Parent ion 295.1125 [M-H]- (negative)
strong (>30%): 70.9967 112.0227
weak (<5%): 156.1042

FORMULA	C14H20N2O3S
FRAGMENTS	112.0227 C5H6NS-
RDBE	6
SMILES	Cc1nc(C)c(C(=O)N2CCCCC2CCC(=O)O)s1
INSTRUMENT	Bruker timsTOF Pro 2
COLLISION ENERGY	40 eV
CCS	172.6
